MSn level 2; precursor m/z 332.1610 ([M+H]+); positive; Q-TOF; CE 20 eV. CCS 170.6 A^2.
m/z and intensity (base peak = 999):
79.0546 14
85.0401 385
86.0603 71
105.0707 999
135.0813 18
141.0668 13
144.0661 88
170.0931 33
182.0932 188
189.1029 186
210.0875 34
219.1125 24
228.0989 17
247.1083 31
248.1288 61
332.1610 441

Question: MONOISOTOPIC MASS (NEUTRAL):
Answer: 331.1532
Question: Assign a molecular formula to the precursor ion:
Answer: C17H22N3O4+
Question: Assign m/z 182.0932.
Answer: C8H12N3O2+
Question: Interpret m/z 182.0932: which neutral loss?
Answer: C9H10O2
Question: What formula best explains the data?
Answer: C17H21N3O4
Question: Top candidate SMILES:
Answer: c1ccccc1CCOCC(=O)N1CCOCC1c1nnc(C)o1
